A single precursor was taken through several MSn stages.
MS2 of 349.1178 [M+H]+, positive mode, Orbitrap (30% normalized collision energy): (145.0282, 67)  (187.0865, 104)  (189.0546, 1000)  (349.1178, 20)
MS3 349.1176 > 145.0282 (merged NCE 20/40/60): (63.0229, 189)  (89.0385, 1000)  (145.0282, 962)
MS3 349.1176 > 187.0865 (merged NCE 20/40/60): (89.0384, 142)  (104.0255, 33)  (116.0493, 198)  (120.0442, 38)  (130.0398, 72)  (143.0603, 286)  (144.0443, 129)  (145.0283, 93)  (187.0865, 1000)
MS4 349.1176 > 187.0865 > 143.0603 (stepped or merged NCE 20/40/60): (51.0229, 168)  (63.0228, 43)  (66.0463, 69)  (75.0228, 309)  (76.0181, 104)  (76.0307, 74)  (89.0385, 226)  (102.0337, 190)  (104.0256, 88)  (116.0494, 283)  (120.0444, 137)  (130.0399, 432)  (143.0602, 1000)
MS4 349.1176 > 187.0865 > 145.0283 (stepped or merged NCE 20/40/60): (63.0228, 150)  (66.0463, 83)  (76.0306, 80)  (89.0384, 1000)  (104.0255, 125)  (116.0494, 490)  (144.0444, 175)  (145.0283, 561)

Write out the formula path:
C20H17N2O4+ -(C11H12N2O2)-> C9H5O2+
C20H17N2O4+ -(C9H6O3)-> C11H11N2O+ -(C2H4O)-> C9H7N2+
{"formula": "C20H16N2O4", "smiles": "Cc1nc2ccccc2c(=O)n1CCOC(=O)c1cc2ccccc2o1"}
